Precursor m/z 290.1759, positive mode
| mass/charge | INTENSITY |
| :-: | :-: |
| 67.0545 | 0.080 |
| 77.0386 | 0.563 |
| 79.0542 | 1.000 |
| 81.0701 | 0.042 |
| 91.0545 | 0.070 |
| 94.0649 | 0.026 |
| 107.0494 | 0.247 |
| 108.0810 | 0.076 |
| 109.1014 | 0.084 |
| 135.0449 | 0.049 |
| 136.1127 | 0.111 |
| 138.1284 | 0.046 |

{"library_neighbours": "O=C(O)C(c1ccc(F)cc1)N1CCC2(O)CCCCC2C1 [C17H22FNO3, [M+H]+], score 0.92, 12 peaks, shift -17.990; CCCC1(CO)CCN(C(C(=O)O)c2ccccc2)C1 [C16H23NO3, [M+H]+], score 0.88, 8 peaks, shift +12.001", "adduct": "[M+H]+", "neutral_mass": "289.1678", "formula": "C17H23NO3", "smiles": "O=C(O)C(c1ccccc1)N1CCC2(O)CCCCC2C1", "instrument": "Bruker timsTOF Pro 2", "collision_energy": "60 eV", "ccs": "165.7"}
